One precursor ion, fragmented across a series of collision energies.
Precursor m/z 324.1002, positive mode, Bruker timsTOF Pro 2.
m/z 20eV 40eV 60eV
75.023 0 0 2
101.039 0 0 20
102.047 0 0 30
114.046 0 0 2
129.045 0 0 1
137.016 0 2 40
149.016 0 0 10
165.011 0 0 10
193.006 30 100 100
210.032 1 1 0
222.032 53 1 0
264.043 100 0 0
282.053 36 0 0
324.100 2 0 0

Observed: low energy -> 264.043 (C13H11ClNO3+) base peak; high energy -> 193.006 (C10H6ClO2+) base peak.
Question: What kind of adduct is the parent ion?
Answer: [M+H]+
Question: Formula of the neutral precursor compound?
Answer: C16H18ClNO4
Question: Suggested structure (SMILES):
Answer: N(CCC(=O)OC(C)C)C(=O)c1oc2ccc(Cl)cc2c1C
